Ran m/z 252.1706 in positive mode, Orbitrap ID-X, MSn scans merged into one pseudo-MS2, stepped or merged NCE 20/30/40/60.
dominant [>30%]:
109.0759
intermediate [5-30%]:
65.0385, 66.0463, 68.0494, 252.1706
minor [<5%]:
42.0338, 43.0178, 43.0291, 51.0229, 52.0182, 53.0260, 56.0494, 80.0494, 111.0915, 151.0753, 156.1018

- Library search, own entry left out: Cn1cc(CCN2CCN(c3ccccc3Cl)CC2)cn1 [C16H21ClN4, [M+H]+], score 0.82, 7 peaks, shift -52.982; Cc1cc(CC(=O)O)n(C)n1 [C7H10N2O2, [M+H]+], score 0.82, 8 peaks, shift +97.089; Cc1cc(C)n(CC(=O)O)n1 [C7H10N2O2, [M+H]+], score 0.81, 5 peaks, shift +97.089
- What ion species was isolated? [M+H]+
- Formulas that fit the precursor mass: C13H21N3O2 (-0.2 ppm), C8H22ClN7 (+3.2 ppm), C10H22FN3O3 (-4.8 ppm)
- State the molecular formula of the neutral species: C13H21N3O2
- What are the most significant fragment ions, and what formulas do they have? 109.0759 C6H9N2+; 68.0494 C4H6N+; 66.0463 C5H6+; 65.0385 C5H5+; 56.0494 C3H6N+; 42.0338 C2H4N+
- Detected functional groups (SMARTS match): carboxylic acid, tertiary amine, pyrrolidine, pyrazole
- Predicted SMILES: Cc1cc(CN2CCC(CCC(=O)O)C2)n(C)n1
